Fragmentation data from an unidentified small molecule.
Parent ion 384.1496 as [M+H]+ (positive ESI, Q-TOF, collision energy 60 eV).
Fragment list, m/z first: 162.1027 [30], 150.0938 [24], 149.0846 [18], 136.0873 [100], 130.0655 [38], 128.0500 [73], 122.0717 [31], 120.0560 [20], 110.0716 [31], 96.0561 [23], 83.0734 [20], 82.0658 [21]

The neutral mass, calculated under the [M+H]+ assumption, is 384.1496 - 1.0073 = 383.1423 Da.
Accurate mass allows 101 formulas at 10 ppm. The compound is C19H21N5O2S (+1.9 ppm, 12 rings plus double bonds).
Top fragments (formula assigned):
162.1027 C9H12N3+, loss of C10H10N2O2S
136.0873 C7H10N3+, loss of C12H12N2O2S
130.0655 C9H8N+, loss of C10H14N4O2S
128.0500 C9H6N+, loss of C10H16N4O2S
122.0717 C6H8N3+, loss of C13H14N2O2S
120.0560 C6H6N3+, loss of C13H16N2O2S
110.0716 C5H8N3+, loss of C14H14N2O2S
96.0561 C4H6N3+, loss of C15H16N2O2S
82.0658 C5H8N+, loss of C14H14N4O2S
Explained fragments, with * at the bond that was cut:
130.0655 *c1cnc2ccccc2c1
128.0500 *c1cnc2ccccc2c1
122.0717 *C(*)c1nncn1C1CC1
120.0560 *C(*)c1nncn1C1CC1
The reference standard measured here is 3-{[3-(4-cyclopropyl-4H-1,2,4-triazol-3-yl)piperidin-1-yl]sulfonyl}quinoline, C19H21N5O2S, O=S(=O)(c1cnc2ccccc2c1)N1CCCC(c2nncn2C2CC2)C1.
